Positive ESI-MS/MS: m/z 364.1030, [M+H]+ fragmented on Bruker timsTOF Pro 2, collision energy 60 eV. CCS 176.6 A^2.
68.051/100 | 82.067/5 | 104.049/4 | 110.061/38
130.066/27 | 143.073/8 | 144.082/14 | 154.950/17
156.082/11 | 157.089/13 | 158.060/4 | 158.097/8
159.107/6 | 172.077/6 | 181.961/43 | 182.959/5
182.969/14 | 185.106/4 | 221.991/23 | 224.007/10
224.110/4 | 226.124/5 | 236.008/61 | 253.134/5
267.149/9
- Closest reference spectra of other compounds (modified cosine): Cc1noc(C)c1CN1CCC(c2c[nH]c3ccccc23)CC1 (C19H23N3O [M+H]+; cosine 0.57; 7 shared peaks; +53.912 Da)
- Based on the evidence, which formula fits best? C17H22BrN3O
- Which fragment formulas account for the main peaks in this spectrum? 236.008 C11H11BrN+, 221.991 C10H9BrN+, 182.969 C7H6BrN+, 181.961 C7H5BrN+, 154.950 C6H4Br+, 130.066 C9H8N+, 110.061 C6H8NO+, 68.051 C4H6N+
- Can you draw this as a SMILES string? Cc1noc(C)c1CNCC1CCN(c2ccc(Br)cc2)C1
- Name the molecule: {[1-(4-bromophenyl)pyrrolidin-3-yl]methyl}[(3,5-dimethyl-1,2-oxazol-4-yl)methyl]amine
